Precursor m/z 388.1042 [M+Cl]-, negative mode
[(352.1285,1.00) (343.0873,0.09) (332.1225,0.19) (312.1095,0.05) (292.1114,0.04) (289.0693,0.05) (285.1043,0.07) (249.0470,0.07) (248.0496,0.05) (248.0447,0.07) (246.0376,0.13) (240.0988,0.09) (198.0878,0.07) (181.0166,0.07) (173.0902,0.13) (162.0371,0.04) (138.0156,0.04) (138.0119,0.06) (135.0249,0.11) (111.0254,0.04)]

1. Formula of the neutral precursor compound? C17H18F3N3O2
2. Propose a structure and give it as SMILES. CC(C)Cn1ncc(C(=O)NC2COc3cccc(F)c32)c1C(F)F
3. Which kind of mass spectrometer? Bruker timsTOF Pro 2
4. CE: stepped 20/40/60 eV
5. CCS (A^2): 264.3
